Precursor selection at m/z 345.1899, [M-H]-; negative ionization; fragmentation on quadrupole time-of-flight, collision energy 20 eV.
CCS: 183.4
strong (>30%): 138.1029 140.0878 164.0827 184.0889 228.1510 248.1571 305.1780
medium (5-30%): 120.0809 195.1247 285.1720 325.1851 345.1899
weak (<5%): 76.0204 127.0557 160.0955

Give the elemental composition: C16H25F3N4O. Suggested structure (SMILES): FC(F)(F)C1CCCCC1N(C)C(=O)Nc1cn(C)nc1C(C)C.
